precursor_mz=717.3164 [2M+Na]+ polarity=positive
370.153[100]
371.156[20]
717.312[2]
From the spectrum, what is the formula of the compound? C21H21N3O2. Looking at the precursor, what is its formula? C42H42N6NaO4+. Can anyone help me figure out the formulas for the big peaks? 370.153 C21H21N3NaO2+. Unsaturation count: 13. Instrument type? Bruker timsTOF Pro 2. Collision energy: 20 eV. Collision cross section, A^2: 273.9.
